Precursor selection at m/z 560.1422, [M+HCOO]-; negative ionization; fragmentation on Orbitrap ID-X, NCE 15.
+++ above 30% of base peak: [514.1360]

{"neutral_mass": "515.1450", "formula": "C21H24F3N5O5S", "precursor_ion": "C22H25F3N5O7S-", "smiles": "Cc1[nH]nc(C(F)(F)F)c1Cc1sc2c(c1C(=O)N1CC(C)(O)CO1)c(=O)n(C)c(=O)n2C(C)C"}
